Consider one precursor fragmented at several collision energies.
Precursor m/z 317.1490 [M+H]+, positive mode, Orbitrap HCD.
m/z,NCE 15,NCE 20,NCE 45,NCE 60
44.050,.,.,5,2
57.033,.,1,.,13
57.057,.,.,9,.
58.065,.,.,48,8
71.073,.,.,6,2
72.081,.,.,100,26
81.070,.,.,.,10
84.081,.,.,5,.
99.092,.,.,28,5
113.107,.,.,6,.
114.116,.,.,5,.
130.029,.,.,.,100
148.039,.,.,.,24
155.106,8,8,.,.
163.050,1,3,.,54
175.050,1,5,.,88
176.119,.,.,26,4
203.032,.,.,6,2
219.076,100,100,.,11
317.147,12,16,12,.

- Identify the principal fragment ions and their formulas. 219.076 C11H11N2O3+; 175.050 C9H7N2O2+; 163.050 C8H7N2O2+; 81.070 C6H9+; 57.033 C3H5O+
- Write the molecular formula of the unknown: C17H20N2O4
- Suggested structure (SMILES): O=c1[nH]n(CC2COC3(CCCCC3)O2)c(=O)c2ccccc12
